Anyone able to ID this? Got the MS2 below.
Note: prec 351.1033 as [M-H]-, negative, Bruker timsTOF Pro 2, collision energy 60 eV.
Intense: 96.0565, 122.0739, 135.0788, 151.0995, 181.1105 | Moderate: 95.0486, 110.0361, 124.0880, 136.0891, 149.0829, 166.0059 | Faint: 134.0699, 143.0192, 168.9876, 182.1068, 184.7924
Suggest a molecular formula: C16H18ClFN4O2
Enter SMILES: c1(CC(=O)NCC2CCOC2c2nnc(C)[nH]2)cccc(Cl)c1F
Common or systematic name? 2-(3-chloro-2-fluorophenyl)-N-{[(2S,3S)-2-(5-methyl-4H-1,2,4-triazol-3-yl)oxolan-3-yl]methyl}acetamide
